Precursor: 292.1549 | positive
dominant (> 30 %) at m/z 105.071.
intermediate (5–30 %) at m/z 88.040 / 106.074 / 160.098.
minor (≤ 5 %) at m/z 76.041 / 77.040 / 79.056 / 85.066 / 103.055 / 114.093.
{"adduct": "[M+H]+", "neutral_mass": "291.1471", "formula": "C16H21NO4", "fragments": "160.098 C7H14NO3+; 105.071 C8H9+; 88.040 C3H6NO2+", "rdbe": "7", "smiles": "Cc1cccc(CC(=O)N(CC(=O)O)C2CCOCC2)c1", "instrument": "Bruker timsTOF Pro 2", "collision_energy": "40 eV", "ccs": "167.7"}
